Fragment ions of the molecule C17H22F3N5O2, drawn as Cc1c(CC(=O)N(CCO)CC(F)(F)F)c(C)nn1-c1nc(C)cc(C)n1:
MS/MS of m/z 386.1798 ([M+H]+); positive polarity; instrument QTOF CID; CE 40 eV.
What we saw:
174.1029:6 175.1107:16 187.1235:3 188.1219:3 201.1136:3[C11H13N4+] 215.1294:100[C12H15N4+] 243.1242:8[C13H15N4O+] 261.1349:4 386.1802:32[C17H23F3N5O2+]
Collision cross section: 191.4
